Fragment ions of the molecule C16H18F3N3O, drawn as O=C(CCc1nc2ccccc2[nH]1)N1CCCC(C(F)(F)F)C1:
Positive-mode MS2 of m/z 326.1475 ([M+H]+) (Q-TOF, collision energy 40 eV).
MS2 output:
x = [131.0608, 145.0765, 154.0844, 173.0717]
intensity = [40.3, 13.8, 3.8, 100.0]
annotation = ["C8H7N2+", "C9H9N2+", "C6H11F3N+", "C10H9N2O+"]
CCS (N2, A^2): 171.7
